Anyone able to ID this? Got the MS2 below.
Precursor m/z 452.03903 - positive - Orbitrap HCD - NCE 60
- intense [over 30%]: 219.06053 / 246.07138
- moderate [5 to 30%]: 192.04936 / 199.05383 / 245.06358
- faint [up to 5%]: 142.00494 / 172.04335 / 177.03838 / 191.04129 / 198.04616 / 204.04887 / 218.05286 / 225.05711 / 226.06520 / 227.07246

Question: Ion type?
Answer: [M+H]+
Question: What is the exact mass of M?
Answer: 451.0317
Question: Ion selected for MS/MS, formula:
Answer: C18H13ClF2N5O3S+
Question: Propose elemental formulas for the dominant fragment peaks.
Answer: 245.06358 C12H7F2N4+, 225.05711 C12H6FN4+
Question: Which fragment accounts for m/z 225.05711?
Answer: C12H6FN4+
Question: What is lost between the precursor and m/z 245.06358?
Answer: C6H6ClNO3S
Question: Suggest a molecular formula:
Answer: C18H12ClF2N5O3S
Question: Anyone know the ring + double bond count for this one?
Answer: 14
Question: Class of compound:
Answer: Organoheterocyclic compounds > Pyridines and derivatives > Pyridinesulfonamides
Question: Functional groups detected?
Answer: methoxy; aniline nitrogen; sulfonamide; benzene ring; pyridine; pyrimidine; aryl fluoride
Question: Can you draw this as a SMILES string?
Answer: c1nc(N)ncc1C#Cc1c(F)ccc(NS(=O)(=O)c2cc(Cl)cnc2OC)c1F
Question: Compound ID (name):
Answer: GCN2iB
